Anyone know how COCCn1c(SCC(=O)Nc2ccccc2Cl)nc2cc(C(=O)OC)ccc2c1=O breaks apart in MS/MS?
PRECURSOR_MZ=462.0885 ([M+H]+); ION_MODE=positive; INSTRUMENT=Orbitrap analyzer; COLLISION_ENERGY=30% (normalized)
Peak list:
STRONG [> 30 %] | 335.0693, 277.0276
MEDIUM [5–30 %] | 59.0489
WEAK [≤ 5 %] | 249.0323, 430.0620, 190.0499
